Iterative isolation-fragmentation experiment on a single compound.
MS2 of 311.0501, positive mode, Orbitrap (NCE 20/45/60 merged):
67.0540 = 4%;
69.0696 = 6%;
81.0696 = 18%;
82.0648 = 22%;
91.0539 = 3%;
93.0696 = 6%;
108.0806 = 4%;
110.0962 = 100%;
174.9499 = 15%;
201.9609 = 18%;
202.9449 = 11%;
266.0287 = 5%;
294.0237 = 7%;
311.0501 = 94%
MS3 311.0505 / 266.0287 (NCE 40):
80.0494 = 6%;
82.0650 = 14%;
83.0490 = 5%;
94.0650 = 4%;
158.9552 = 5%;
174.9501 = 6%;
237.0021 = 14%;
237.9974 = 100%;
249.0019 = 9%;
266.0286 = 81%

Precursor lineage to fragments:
C12H16BrN4O+, minus CH3NO gives C11H13BrN3+
Adduct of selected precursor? [M+H]+
Molecular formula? C12H15BrN4O
Output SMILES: O=C(NC12CCCC1NCC2)c1ncc(Br)cn1
